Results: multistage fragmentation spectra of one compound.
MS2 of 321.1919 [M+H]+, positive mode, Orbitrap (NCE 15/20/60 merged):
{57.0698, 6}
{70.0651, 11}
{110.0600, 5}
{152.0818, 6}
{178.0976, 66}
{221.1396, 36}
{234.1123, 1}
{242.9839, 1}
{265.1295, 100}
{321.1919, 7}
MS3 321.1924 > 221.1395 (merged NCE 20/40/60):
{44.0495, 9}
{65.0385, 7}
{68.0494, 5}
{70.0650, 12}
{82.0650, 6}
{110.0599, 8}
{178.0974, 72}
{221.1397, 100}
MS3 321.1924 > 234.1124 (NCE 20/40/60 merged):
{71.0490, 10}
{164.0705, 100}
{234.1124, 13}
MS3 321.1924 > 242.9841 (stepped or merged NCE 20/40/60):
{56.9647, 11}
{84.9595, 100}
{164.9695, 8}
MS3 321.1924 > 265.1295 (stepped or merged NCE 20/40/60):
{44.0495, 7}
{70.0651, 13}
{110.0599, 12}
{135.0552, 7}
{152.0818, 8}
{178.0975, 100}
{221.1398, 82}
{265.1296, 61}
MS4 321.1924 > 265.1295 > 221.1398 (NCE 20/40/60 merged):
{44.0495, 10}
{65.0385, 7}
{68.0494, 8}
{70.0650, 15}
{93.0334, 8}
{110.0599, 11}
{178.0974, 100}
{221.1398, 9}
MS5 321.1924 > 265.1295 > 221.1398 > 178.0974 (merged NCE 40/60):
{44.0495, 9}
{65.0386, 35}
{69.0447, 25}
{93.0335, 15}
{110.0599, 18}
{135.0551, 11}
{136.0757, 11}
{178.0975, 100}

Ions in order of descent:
C16H25N4O3+ -(C5H8O2)-> C11H17N4O+
C16H25N4O3+ -(C4H8)-> C12H17N4O3+ -(CO2)-> C11H17N4O+ -(C2H5N)-> C9H12N3O+
Q: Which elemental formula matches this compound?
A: C16H24N4O3
Q: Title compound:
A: tert-butyl 4-(4-cyclopropyl-6-oxo-1,6-dihydropyrimidin-2-yl)piperazine-1-carboxylate
Q: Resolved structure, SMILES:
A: CC(C)(C)OC(=O)N1CCN(c2nc(C3CC3)cc(=O)[nH]2)CC1
